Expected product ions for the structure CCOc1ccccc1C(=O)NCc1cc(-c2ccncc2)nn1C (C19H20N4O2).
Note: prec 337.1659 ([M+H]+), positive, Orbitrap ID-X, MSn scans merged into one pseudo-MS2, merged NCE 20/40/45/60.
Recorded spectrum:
79.0416  4
80.0494  13
89.0385  16
90.0463  10
93.0572  6
104.0494  7
117.0572  28
118.0650  4
130.0650  15
133.0759  5
158.0838  3
159.0790  15
160.0869  23
172.0869  33
173.0822  8
187.0978  100
188.1056  4
189.1134  8
215.0928  16
337.1657  12
